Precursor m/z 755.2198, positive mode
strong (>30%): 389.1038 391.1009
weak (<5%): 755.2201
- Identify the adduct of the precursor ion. [2M+Na]+
- Assigned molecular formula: C18H20ClFN2O3
- Which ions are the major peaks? 389.1038 C18H20ClFN2NaO3+
- Which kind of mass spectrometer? Bruker timsTOF Pro 2
- Collision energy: stepped 20/40/60 eV
- CCS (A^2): 259.4
